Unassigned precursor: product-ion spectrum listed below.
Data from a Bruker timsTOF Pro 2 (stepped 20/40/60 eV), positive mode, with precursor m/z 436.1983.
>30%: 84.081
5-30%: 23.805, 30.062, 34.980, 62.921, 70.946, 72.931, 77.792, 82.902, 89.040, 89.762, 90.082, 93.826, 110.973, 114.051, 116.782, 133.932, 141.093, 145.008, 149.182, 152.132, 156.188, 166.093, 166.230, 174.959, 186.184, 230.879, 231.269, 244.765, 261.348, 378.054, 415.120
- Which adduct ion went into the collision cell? [M+H]+
- Which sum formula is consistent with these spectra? C23H25N5O4
- Which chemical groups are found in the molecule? ester; amide; methoxy; urea; benzene ring; pyrazole
- Structure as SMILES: COC(=O)c1n[nH]c2ccc(NC(=O)C3(NC(=O)NCc4ccccc4)CCCC3)cc12
- Which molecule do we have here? methyl 5-{1-[(benzylcarbamoyl)amino]cyclopentaneamido}-1H-indazole-3-carboxylate
